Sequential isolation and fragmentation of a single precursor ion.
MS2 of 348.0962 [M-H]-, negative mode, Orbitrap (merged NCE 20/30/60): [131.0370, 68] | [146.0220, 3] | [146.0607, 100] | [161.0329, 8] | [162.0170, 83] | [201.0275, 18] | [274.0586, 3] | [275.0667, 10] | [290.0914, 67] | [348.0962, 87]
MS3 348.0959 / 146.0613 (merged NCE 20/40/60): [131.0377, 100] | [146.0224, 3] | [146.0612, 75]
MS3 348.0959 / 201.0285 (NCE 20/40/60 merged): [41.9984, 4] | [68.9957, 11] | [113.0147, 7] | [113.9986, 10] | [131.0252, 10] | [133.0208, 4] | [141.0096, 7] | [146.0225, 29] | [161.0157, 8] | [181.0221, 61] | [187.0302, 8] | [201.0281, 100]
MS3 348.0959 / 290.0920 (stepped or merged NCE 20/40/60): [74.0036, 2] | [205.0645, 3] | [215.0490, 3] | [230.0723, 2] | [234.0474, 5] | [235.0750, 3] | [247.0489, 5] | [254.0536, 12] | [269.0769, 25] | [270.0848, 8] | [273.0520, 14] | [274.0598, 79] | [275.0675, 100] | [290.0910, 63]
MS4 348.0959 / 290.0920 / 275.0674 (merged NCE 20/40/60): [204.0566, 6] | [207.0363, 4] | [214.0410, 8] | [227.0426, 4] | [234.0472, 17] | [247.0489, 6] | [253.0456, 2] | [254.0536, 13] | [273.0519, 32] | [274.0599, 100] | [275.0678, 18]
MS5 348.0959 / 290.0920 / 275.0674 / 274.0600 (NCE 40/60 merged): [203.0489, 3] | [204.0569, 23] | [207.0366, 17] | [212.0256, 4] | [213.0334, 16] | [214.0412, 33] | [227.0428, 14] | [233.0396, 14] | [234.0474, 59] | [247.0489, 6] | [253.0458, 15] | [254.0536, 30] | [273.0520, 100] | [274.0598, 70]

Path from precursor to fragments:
C17H13F3N3O2-, minus C8H5F3N2O gives C9H8NO-
C17H13F3N3O2-, minus C9H9NO gives C8H4F3N2O-
C17H13F3N3O2-, minus C2H2O2 gives C15H11F3N3-, minus CH3 gives C14H8F3N3-, minus H gives C14H7F3N3-
formula	C17H14F3N3O2
smiles	Cn1ccc2c(OCC(=O)Nc3ccc(C(F)(F)F)nc3)cccc21
name	EiM08-38345
